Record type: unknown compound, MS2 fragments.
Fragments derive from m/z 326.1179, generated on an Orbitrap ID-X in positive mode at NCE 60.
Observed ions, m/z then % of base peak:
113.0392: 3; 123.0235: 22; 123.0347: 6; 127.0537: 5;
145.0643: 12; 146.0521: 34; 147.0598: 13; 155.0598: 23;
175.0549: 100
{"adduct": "[M+H]+", "formula": "C19H16FNO3", "smiles": "O=C(O)c1ccc(CNCc2ccc(-c3ccccc3F)o2)cc1"}
